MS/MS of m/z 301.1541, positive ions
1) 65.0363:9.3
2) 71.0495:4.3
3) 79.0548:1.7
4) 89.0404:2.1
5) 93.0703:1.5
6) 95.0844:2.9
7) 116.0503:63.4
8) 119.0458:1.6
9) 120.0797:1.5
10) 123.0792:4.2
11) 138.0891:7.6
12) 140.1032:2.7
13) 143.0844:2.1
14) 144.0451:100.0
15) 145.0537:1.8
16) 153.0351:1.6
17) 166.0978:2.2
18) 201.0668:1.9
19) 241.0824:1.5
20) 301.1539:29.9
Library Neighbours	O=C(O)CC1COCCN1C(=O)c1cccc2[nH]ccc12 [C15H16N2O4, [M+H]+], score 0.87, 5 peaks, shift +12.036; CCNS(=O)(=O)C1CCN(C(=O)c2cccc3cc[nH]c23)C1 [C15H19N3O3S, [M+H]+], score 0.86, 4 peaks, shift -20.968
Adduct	[M+H]+
Neutral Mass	300.1474
Formula	C17H20N2O3
Fragments	144.0451 C9H6NO+; 138.0891 C8H12NO+; 123.0792 C8H11O+; 116.0503 C8H6N+; 71.0495 C4H7O+
Groups	carboxylic acid, amide, benzene ring, indole, piperidine
Smiles	c1(C(=O)N2CCCC(CCC(=O)O)C2)cccc2[nH]ccc12
Instrument	Bruker timsTOF Pro 2
Collision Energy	stepped 20/40/60 eV
Ccs	168.1
